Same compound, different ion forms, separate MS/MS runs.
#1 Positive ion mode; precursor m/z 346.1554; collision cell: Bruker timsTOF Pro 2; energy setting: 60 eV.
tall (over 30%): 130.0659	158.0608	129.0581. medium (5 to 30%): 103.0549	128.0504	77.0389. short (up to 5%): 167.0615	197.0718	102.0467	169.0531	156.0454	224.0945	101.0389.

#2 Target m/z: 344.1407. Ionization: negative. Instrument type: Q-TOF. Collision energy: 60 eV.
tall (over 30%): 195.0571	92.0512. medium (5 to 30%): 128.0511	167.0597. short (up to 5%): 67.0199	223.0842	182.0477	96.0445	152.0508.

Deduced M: 345.1481 from 346.1554 as [M+H]+, 345.1480 from 344.1407 as [M-H]-.
formula	C21H19N3O2
fragments	from the [M-H]- precursor, 195.0571 C12H7N2O-, 167.0597 C11H7N2-, 128.0511 C9H6N-, 92.0512 C6H6N-
smiles	c1ccccc1NC(=O)C1CCCN1C(=O)c1cccc2ncccc12
